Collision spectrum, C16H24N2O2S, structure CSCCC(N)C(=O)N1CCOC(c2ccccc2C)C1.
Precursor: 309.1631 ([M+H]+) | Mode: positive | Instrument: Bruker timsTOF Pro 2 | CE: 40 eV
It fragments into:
+++ >30%: 178.1231. ++ 5-30%: 117.0702, 134.0964, 104.0531, 133.0884, 119.0857, 160.1128, 143.0852, 72.0443, 145.0885, 105.0699, 261.1608, 128.0622, 61.0107. + <5%: 131.0861, 132.0801, 91.0535, 115.0539, 99.0548, 84.0447.
CCS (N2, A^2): 168.3
